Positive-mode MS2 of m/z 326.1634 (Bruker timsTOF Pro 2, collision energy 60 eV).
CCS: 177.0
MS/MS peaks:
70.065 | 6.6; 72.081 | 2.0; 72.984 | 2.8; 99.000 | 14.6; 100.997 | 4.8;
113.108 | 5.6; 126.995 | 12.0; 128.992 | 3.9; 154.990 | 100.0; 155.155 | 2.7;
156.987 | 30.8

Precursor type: [M+H]+. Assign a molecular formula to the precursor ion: C16H25ClN3O2+. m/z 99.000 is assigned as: C5H4Cl+. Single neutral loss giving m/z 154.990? C9H21N3. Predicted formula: C16H24ClN3O2. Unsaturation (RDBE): 6. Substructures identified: amide, phenol, tertiary amine, benzene ring, piperazine, aryl chloride. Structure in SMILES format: CC(CNC(=O)c1ccc(Cl)cc1O)CN1CCN(C)CC1.
